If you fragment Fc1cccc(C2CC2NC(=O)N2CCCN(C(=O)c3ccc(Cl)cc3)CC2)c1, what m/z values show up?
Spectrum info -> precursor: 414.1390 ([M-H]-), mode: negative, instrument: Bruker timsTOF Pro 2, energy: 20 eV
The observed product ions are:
154.0070 107
176.0519 110
220.0327 31
237.0803 999
414.1395 92
Ion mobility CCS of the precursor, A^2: 198.7
